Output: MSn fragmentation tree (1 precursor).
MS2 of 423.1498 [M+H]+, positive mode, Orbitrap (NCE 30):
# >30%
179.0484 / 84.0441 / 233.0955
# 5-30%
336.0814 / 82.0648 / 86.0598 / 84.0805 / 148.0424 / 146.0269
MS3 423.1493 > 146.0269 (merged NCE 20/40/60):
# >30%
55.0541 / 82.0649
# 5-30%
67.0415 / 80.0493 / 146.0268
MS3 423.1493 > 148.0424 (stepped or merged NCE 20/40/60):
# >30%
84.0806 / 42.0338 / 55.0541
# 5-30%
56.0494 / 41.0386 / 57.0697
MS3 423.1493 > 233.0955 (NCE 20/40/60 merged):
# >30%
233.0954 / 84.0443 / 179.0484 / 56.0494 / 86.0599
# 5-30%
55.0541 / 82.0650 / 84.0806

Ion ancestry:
C19H24FN4O4S+ -(C14H16FN3O2)-> C5H8NO2S+
C19H24FN4O4S+ -(C14H14FN3O2)-> C5H10NO2S+
C19H24FN4O4S+ -(C10H7FN2O)-> C9H17N2O3S+
What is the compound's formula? C19H23FN4O4S. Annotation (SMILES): O=S(=O)(N1CCOCC1)N1CCC(COc2ccc(-c3cccc(F)c3)nn2)C1.
